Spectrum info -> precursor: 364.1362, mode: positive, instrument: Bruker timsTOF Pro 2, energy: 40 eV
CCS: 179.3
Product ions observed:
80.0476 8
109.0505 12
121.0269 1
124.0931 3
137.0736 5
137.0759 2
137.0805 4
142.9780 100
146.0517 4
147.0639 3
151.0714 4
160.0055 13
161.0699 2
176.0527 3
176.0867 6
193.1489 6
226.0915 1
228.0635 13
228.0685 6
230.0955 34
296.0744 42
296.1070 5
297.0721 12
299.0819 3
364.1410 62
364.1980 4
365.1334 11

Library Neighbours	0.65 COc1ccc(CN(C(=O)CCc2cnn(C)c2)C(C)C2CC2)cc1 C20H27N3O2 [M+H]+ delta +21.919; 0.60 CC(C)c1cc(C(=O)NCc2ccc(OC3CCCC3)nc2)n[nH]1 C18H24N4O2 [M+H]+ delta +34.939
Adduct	[M+Na]+
Formula	C17H24FNO3S
Groups	amide; sulfone; benzene ring; aryl fluoride
Smiles	CC(C)(NC(=O)CCS(=O)(=O)C1CCCC1)c1cccc(F)c1
